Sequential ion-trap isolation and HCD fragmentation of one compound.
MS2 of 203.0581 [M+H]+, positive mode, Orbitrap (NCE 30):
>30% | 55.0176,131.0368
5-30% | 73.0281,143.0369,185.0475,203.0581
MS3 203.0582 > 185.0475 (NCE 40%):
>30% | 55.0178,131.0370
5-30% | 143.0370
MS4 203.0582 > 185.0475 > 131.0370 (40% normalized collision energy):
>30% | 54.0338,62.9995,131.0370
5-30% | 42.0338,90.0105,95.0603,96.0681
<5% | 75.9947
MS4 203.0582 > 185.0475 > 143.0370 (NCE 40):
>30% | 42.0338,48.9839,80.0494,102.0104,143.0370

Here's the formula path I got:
C8H12ClN2O2+ -(H2O)-> C8H10ClN2O+ -(C3H2O)-> C5H8ClN2+
C8H12ClN2O2+ -(H2O)-> C8H10ClN2O+ -(C2H2O)-> C6H8ClN2+
{"formula": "C8H11ClN2O2", "smiles": "Clc1c(C)nn(CCC(=O)O)c1C"}
